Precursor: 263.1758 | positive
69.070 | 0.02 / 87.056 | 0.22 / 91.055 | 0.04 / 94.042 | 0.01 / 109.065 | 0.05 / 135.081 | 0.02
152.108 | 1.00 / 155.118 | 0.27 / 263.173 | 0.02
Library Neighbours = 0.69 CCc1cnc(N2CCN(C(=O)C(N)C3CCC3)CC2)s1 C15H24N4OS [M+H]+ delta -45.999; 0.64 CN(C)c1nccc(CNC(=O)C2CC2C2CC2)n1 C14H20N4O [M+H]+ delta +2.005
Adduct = [M+H]+
Candidate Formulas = C8H22N8S (-1.1 ppm), C15H22N2O2 (+1.5 ppm), C13H27O3P (-4.8 ppm); 7 CHNOPSFCl formulas within 10 ppm
Formula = C15H22N2O2
Fragments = 155.118 C8H15N2O+; 152.108 C9H14NO+; 109.065 C7H9O+; 91.055 C7H7+; 87.056 C3H7N2O+
Smiles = Cc1cccc(OCCNC(=O)NC2CCCC2)c1
Instrument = Bruker timsTOF Pro 2
Collision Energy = stepped 20/40/60 eV
Ccs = 169.1
